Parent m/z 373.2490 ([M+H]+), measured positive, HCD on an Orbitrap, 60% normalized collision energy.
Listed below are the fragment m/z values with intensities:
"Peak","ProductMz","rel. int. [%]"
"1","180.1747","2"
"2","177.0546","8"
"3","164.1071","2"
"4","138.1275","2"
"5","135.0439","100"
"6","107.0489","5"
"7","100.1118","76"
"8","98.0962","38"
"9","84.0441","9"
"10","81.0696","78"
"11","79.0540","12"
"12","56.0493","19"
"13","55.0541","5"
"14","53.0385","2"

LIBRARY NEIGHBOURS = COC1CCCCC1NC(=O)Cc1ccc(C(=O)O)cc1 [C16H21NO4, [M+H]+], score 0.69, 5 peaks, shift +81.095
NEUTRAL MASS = 372.2413
CANDIDATE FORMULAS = C22H32N2O3 (+1.2 ppm), C20H37O4P (-3.3 ppm), C21H37ClO3 (-3.8 ppm); 17 CHNOPSFCl formulas within 5 ppm
FORMULA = C22H32N2O3
SMILES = CC1CCN(C2CCC(NC(=O)CC3COc4ccccc4O3)CC2)CC1
